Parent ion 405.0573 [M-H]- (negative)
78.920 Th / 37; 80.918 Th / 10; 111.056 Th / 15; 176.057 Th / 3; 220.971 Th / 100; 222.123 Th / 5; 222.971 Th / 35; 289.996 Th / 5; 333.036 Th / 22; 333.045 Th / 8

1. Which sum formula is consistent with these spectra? C17H19BrN4O3
2. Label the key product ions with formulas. 333.036 C14H14BrN4O-; 220.971 C9H6BrN2-; 78.920 Br-
3. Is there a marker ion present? 78.920 = bromide
4. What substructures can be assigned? amide; carbamate; benzene ring; piperazine; pyrazole; aryl bromide
5. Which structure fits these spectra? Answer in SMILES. CCOC(=O)N1CCN(C(=O)c2cc(-c3ccc(Br)cc3)n[nH]2)CC1
6. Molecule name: ethyl 4-[3-(4-bromophenyl)-1H-pyrazole-5-carbonyl]piperazine-1-carboxylate
7. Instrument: Bruker timsTOF Pro 2
8. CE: 60 eV
9. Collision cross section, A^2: 198.6
